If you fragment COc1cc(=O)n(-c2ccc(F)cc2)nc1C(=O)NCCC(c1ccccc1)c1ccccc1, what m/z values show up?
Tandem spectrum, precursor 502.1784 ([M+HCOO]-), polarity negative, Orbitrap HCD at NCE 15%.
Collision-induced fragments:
Peak m/z	Rel. Int.	annotation
44.998	0.18
219.056	1.00
442.157	0.04	C26H21FN3O3-
456.172	0.24	C27H23FN3O3-
